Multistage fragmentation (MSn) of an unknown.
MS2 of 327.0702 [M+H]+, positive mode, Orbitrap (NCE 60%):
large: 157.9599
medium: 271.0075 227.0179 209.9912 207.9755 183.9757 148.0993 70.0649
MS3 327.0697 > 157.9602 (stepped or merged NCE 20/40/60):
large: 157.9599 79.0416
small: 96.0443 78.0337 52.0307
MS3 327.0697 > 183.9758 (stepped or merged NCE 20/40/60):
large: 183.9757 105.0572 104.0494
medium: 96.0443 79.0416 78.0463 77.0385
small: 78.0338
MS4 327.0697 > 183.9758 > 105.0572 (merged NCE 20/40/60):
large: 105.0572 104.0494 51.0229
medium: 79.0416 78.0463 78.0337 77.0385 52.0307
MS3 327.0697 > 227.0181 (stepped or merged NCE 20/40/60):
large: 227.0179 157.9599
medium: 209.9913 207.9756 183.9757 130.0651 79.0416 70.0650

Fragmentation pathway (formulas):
C14H20BrN2O2+ -(C9H15NO2)-> C5H5BrN+
C14H20BrN2O2+ -(C7H13NO2)-> C7H7BrN+ -(Br)-> C7H7N+
C14H20BrN2O2+ -(C5H8O2)-> C9H12BrN2+
From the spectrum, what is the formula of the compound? C14H19BrN2O2
What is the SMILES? n1cc(Br)cc(C2CCCN2C(=O)OC(C)(C)C)c1
